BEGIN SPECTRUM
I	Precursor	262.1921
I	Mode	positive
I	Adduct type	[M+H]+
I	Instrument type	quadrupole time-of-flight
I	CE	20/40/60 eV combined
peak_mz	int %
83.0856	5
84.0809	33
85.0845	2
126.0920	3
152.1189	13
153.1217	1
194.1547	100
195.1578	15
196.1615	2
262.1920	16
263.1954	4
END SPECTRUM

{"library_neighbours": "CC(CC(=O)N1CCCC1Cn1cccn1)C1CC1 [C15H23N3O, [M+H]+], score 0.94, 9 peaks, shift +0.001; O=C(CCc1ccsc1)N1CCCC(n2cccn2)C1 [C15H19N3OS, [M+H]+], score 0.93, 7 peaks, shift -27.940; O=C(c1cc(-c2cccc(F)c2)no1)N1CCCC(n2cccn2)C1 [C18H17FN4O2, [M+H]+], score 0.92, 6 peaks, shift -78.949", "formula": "C15H23N3O", "precursor_ion": "C15H24N3O+", "fragments": "194.1547 C12H20NO+; 152.1189 C8H14N3+; 84.0809 C5H10N+; 83.0856 C6H11+", "rdbe": "6", "smiles": "O=C(CC1CCCC1)N1CCCC1Cn1cccn1"}
